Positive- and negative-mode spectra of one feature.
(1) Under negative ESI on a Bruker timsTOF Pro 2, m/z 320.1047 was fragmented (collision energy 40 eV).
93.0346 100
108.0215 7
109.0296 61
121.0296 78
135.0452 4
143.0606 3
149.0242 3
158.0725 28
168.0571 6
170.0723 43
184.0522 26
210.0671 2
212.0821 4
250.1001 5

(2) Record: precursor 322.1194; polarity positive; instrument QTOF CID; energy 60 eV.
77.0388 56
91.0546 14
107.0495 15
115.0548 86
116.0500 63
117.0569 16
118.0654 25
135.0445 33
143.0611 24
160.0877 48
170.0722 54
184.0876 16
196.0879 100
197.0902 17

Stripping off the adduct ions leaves 321.1120 from 320.1047 as [M-H]-, 321.1121 from 322.1194 as [M+H]+.
Which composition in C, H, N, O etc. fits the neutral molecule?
C18H15N3O3
Annotate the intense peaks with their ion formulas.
from the [M+H]+ precursor, 196.0879 C12H10N3+, 170.0722 C10H8N3+, 160.0877 C9H10N3+, 116.0500 C8H6N+, 77.0388 C6H5+
Propose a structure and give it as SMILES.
O=C(Nc1cc(-c2ccccc2)n[nH]1)C1COc2ccccc2O1
Identity:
N-(3-phenyl-1H-pyrazol-5-yl)-2,3-dihydro-1,4-benzodioxine-2-carboxamide
